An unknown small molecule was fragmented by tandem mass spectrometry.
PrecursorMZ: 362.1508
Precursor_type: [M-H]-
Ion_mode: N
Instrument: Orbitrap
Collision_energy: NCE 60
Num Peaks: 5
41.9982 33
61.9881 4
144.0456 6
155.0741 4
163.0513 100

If [M-H]- is correct, the neutral compound is 362.1508 + 1.0073 = 363.1581 Da.
31 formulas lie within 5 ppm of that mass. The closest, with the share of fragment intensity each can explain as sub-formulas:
C11H19F2N9O3 +0.5 ppm, 100%
C21H21N3O3 -0.6 ppm, 100%
C12H23FN7O3P -0.9 ppm, 100%
C18H22FN3O4 -3.7 ppm, 100%
Fragment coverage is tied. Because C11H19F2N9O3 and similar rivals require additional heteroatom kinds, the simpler C21H21N3O3 is chosen (-0.6 ppm; RDBE 13).
The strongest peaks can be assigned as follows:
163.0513 C8H7N2O2-, loss of C13H13NO
155.0741 C11H9N-, loss of C10H11N2O3
144.0456 C9H6NO-, loss of C12H14N2O2
41.9982 CNO-, loss of C20H20N2O2; cyanate
Interpreted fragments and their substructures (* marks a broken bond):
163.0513 *CC1C(=O)N2CCC=C2C(=O)N1*
144.0456 *CC1(*)Nc2ccccc2C1=O
Spectrum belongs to Austamide (C21H21N3O3); structure given as CC1(C)C=CN2C(=O)C3=CCCN3C(=O)C2CC12Nc1ccccc1C2=O.
Predicted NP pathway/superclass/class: Alkaloids / Anthranilic acid alkaloids
Typical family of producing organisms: Trichocomaceae
